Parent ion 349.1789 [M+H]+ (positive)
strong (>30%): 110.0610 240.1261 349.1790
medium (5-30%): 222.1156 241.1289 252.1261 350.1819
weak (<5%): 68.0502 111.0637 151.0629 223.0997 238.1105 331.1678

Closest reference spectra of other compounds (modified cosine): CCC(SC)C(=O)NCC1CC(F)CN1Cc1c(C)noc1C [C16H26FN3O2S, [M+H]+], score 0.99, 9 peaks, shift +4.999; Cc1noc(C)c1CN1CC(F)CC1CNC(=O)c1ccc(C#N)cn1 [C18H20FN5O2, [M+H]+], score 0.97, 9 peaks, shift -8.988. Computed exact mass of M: 348.1710. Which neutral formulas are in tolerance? C17H25N4O2P (+0.3 ppm), C16H21FN6O2 (+1.8 ppm), C15H25F5O3 (-2.2 ppm), C11H27F2N4O4P (-6.2 ppm), C17H30FO2PS (+8.1 ppm); 54 CHNOPSFCl formulas within 10 ppm. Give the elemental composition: C16H21FN6O2. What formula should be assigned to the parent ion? C16H22FN6O2+. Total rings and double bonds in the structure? 9. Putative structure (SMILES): N(CC1CC(F)CN1Cc1c(C)noc1C)C(=O)c1nccnc1N. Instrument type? Bruker timsTOF Pro 2. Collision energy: 20 eV. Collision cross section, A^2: 177.6.
